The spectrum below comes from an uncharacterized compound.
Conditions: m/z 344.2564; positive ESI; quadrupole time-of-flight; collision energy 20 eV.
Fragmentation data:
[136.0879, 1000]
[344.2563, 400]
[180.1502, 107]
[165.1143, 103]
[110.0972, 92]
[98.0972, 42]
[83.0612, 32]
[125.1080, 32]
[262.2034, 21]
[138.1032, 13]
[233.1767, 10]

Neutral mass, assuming [M+H]+: 344.2564 - 1.0073 = 343.2491 Da.
Got 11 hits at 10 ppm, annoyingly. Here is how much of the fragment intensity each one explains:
C15H30FN7O -1.3 ppm, 98%
C18H29N7 +2.0 ppm, 100%
C22H33NO2 -5.8 ppm, 93%
C15H33N7S -7.8 ppm, 98%
C19H34FNO3 -9.2 ppm, 93%
Fragment-based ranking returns C18H29N7; error = +2.0 ppm, RDBE = 8.
Sub-formulas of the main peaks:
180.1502 C10H18N3+, loss of C8H12N4
165.1143 C8H13N4+, loss of C10H17N3
136.0879 C7H10N3+, loss of C11H20N4
110.0972 C7H12N+, loss of C11H18N6
98.0972 C6H12N+, loss of C12H18N6
Everything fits CN(C)c1ncc(CNCC2CCCN(C)C2c2cncn2C)cn1, a C18H29N7 molecule.
